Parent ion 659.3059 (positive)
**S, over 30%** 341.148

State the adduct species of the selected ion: [2M+Na]+
Determine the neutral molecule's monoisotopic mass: 318.1580
Proposed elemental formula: C17H22N2O4
What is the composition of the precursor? C34H44N4NaO8+
Product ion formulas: 341.148 C17H22N2NaO4+
MS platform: Bruker timsTOF Pro 2
Which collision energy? 40 eV
CCS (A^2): 257.0
